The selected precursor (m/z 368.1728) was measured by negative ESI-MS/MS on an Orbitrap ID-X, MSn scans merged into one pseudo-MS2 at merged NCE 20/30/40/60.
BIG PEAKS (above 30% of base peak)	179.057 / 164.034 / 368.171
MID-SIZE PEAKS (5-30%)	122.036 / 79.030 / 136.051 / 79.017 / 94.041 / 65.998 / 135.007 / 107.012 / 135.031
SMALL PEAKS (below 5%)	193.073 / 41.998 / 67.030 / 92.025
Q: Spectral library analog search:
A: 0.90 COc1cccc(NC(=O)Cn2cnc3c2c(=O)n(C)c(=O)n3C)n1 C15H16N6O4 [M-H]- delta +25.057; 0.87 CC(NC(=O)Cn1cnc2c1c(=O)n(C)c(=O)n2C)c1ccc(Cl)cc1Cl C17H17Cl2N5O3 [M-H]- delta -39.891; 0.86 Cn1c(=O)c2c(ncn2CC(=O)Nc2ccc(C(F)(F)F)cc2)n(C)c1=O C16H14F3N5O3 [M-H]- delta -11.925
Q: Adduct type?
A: [M-H]-
Q: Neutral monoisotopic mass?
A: 369.1801
Q: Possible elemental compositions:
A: C19H23N5O3 (0.0 ppm), C11H24F5N5O3 (+0.4 ppm), C12H29ClN7O2P (-2.2 ppm), C13H29Cl2N7O (-2.7 ppm), C16H30ClF2N3S (-4.4 ppm); 26 CHNOPSFCl formulas within 5 ppm
Q: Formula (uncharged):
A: C19H23N5O3
Q: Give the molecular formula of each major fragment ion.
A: 193.073 C8H9N4O2-, 179.057 C7H7N4O2-, 164.034 C6H4N4O2-, 135.031 C5H3N4O-
Q: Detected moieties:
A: amide, benzene ring, imidazole, pyrimidine
Q: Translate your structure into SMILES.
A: CCC(C)c1ccc(NC(=O)Cn2cnc3c2c(=O)n(C)c(=O)n3C)cc1
